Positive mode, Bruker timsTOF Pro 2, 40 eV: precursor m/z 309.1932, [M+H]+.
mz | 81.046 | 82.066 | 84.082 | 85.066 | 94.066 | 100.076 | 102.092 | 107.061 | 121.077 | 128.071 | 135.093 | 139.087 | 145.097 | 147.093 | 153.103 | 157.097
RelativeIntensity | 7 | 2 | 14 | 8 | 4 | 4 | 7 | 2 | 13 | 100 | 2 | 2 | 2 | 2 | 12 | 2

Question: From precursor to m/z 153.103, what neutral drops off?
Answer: C7H12N2O2
Question: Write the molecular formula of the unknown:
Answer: C15H24N4O3
Question: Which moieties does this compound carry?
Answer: alcohol, urea, pyrrolidine, pyrazole
Question: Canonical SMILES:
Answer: O=C(NCC1CCCOC1c1cn[nH]c1)N1CCCC1CO
Question: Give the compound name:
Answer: (2R)-2-(hydroxymethyl)-N-{[(2RS,3SR)-2-(1H-pyrazol-4-yl)oxan-3-yl]methyl}pyrrolidine-1-carboxamide
